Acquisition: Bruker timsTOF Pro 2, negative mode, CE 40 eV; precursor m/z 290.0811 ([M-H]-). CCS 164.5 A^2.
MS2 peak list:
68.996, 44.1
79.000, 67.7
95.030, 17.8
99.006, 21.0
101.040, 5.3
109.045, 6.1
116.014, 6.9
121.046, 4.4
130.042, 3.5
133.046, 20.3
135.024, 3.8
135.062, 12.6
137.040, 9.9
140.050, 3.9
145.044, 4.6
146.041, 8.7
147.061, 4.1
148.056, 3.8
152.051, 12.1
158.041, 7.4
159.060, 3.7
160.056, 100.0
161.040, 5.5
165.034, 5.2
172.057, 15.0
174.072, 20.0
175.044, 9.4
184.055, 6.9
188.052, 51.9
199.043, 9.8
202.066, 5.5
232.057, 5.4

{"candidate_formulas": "C13H13F4NO2 (+0.5 ppm), C8H19F2N3O2S2 (-1.0 ppm), C13H14ClN5O (-1.1 ppm), C11H18FN3OS2 (+2.9 ppm); 41 CHNOPSFCl formulas within 10 ppm", "formula": "C13H13F4NO2", "fragments": "188.052 C11H7FNO-, 160.056 C10H7FN-, 79.000 C2HF2O-", "smiles": "O=C(COCC(F)(F)F)NC1CC1c1cccc(F)c1"}
